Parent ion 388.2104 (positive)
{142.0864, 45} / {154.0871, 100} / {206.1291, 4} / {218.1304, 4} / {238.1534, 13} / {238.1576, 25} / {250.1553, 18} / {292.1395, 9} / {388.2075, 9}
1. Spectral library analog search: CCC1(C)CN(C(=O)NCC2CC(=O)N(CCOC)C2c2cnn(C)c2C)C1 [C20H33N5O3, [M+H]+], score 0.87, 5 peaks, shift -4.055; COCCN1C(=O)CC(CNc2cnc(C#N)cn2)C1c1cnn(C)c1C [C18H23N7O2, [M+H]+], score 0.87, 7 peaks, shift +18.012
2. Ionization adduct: [M+H]+
3. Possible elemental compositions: C18H25N7O3 (+3.2 ppm), C16H27F2N7S (+3.8 ppm), C23H25N5O (-7.2 ppm); 60 CHNOPSFCl formulas within 10 ppm
4. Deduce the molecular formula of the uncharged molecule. C18H25N7O3
5. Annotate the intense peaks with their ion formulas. 292.1395 C13H18N5O3+, 250.1553 C13H20N3O2+, 238.1534 C12H20N3O2+, 218.1304 C12H16N3O+, 206.1291 C11H16N3O+, 154.0871 C8H12NO2+, 142.0864 C7H12NO2+
6. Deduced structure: COCCN1C(=O)CC(CNc2cncc(C(N)=O)n2)C1c1cnn(C)c1C
7. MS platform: Bruker timsTOF Pro 2
8. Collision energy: 20 eV
9. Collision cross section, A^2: 188.2
